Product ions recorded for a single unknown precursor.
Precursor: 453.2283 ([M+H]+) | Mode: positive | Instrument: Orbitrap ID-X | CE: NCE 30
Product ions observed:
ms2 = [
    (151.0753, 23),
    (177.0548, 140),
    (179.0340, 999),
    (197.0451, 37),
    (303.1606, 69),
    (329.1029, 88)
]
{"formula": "C27H32O6", "rdbe": "12", "np_class": "Shikimates and Phenylpropanoids > Flavonoids > Flavanones", "smiles": "C=C(C)C(CC=C(C)C)Cc1c(O)cc(OC)c2c1OC(c1ccc(O)cc1OC)CC2=O", "name": "(2S)-2'-methoxykurarinone"}
